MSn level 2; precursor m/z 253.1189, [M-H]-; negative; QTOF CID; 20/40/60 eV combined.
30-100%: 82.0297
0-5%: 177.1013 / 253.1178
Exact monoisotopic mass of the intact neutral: 254.1267
Composition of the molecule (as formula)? C12H18N2O4
What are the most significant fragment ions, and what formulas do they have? 82.0297 C4H4NO-
Product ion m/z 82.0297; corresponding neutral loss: C8H13NO3
Deduced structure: COCC1(C(=O)O)CCCN1Cc1cc(C)on1
